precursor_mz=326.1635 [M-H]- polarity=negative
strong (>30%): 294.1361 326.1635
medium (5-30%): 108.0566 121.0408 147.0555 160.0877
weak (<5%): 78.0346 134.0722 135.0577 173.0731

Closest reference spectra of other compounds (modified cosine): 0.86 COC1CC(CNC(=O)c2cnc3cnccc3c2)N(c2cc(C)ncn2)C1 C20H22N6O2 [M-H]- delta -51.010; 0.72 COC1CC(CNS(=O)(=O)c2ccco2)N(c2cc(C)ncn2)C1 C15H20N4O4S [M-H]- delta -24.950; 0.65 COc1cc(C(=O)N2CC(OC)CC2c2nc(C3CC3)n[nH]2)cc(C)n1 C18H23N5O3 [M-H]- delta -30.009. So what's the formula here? C17H21N5O2. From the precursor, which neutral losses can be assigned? CH4O (methanol) to 294.1361. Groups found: amide; methoxy; pyridine; pyrrolidine; pyrimidine. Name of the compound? N-{[(2S,4S)-4-methoxy-1-(6-methylpyrimidin-4-yl)pyrrolidin-2-yl]methyl}pyridine-3-carboxamide. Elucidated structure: COC1CC(CNC(=O)c2cccnc2)N(c2cc(C)ncn2)C1. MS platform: Bruker timsTOF Pro 2. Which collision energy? stepped 20/40/60 eV. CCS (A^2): 185.1.
